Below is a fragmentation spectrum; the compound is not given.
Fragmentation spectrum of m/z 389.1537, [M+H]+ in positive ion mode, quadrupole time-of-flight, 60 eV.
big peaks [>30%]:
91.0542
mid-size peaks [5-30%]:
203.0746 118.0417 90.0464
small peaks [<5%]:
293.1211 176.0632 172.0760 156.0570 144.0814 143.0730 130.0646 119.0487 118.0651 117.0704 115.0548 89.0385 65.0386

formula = C18H18F2N6O2
smiles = FC(F)Cn1nc2n(c1=O)CCN(C(=O)c1ccc(Cn3cccn3)cc1)C2
